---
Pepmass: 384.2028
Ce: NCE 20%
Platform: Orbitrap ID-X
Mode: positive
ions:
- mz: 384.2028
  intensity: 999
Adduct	[M+H]+
Neutral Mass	383.1957
Formula	C20H25N5O3
